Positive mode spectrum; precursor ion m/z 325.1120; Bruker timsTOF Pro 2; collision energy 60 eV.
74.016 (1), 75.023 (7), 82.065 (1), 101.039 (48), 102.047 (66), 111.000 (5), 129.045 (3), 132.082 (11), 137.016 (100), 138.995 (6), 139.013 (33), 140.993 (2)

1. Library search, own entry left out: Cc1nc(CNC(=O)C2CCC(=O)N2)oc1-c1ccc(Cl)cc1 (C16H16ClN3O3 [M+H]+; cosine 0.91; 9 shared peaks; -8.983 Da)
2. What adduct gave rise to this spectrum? [M+H]+
3. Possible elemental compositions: C16H18ClFN2O2 (+2.0 ppm), C10H18F5N2O2P (+6.5 ppm), C13H22ClFN2O2S (-8.4 ppm); 62 CHNOPSFCl formulas within 10 ppm
4. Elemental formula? C16H18ClFN2O2
5. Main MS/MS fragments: 132.082 C6H11FNO+, 111.000 C6H4Cl+, 75.023 C6H3+
6. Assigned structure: Cc1nc(CN2CC(F)CC2CO)oc1-c1ccc(Cl)cc1
